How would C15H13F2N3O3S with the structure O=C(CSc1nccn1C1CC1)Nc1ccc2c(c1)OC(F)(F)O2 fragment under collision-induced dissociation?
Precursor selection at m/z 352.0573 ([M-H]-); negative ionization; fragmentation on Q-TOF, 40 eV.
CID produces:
|MZ|Intensity|
|:-:|:-:|
|76.0205|2|
|97.9949|100|
|113.0180|7|
|132.0093|10|
|139.0334|45|
|184.0900|3|
|278.0766|10|
CCS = 175.6
